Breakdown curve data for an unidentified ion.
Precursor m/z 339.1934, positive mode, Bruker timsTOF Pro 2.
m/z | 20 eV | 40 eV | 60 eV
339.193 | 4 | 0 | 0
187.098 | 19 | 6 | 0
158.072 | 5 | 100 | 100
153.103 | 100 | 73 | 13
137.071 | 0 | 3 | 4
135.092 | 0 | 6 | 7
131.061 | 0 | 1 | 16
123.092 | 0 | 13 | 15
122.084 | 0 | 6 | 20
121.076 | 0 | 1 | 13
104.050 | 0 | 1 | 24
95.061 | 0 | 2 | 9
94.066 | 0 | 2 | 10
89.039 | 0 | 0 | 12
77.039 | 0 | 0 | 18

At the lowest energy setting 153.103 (C8H13N2O+) is the base peak; at the highest, 158.072 (C9H8N3+) is.
ADDUCT: [M+H]+
FRAGMENTS: 187.098 C10H11N4+; 158.072 C9H8N3+; 153.103 C8H13N2O+; 131.061 C8H7N2+; 123.092 C7H11N2+; 122.084 C7H10N2+; 121.076 C7H9N2+; 104.050 C7H6N+
FORMULA: C18H22N6O
SMILES: Cn1nccc1C1OCCC1CNCc1cccc(-n2cncn2)c1
